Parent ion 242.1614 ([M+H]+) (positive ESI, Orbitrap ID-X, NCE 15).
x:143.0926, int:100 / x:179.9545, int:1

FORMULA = C10H19N5O2
CLASS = Triazoles
NAME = Amicarbazone
SMILES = CC(C)c1nn(C(=O)NC(C)(C)C)c(=O)n1N
